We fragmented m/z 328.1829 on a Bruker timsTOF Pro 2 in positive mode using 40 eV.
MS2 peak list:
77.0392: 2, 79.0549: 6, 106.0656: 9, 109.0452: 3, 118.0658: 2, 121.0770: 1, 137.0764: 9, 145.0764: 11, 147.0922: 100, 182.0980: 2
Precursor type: [M+H]+
Which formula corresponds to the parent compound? C19H22FN3O
Output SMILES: Cc1ncc2c(n1)CCCC2NC(=O)C(C)(C)c1cccc(F)c1
Compound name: 2-(3-fluorophenyl)-2-methyl-N-(2-methyl-5,6,7,8-tetrahydroquinazolin-5-yl)propanamide
